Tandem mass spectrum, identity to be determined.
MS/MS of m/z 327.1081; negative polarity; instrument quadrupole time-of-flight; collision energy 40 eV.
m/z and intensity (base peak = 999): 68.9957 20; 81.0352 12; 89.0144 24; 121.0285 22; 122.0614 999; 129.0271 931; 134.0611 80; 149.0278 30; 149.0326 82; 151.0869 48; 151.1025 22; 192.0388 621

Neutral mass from [M-H]-: 327.1081 + 1.0073 = 328.1154 Da.
Of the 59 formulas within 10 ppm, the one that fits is C14H15F3N4O2 (+2.0 ppm, RDBE 8).
Annotated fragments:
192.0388 C6H5F3N3O-, loss of C8H9NO
149.0326 C5H4F3N2-, loss of C9H10N2O2
134.0611 C8H8NO-, loss of C6H6F3N3O
129.0271 C5H3F2N2-, loss of C9H11FN2O2
122.0614 C7H8NO-, loss of C7H6F3N3O
For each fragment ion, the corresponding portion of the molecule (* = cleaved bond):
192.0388 *NC(=O)Cn1ccc(C(F)(F)F)n1
149.0326 *Cn1ccc(C(F)(F)F)n1
134.0611 *Cc1c(C)cc(C)[nH]c1=O
122.0614 *c1c(C)cc(C)[nH]c1=O
The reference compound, Cc1cc(C)c(CNC(=O)Cn2ccc(C(F)(F)F)n2)c(=O)[nH]1, has the formula C14H15F3N4O2.
